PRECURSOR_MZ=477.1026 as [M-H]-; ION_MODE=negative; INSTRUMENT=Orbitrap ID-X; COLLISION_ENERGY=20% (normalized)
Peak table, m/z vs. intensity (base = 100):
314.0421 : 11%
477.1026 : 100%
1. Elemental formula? C22H22O12
2. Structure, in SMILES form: COc1cc(-c2oc3cc(O)cc(O)c3c(=O)c2OC2OC(CO)C(O)C(O)C2O)ccc1O
3. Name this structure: Isorhamnetin 3-galactoside
